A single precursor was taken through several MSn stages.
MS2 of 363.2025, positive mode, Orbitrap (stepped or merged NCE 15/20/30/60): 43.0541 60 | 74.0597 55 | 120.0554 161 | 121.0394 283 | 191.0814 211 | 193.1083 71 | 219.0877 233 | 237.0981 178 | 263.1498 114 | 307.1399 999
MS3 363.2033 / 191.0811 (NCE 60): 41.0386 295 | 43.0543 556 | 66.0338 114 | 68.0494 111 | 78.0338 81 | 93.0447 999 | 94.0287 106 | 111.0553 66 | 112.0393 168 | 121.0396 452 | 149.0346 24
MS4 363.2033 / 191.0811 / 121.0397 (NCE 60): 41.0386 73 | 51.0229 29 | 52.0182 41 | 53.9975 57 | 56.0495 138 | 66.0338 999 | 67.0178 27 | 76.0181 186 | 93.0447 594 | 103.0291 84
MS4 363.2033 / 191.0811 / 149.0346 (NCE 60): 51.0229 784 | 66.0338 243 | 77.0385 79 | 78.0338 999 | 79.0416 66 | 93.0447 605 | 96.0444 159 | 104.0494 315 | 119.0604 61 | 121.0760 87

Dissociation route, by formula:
C18H27N4O4+, minus C8H16N2O2 gives C10H11N2O2+, minus C4H6O gives C6H5N2O+
C18H27N4O4+, minus C8H16N2O2 gives C10H11N2O2+, minus C3H6 gives C7H5N2O2+
Adduct	[M+H]+
Formula	C18H26N4O4
Smiles	CC(C)C(=O)Nc1ncccc1C(=O)NC1CN(C(=O)OC(C)(C)C)C1
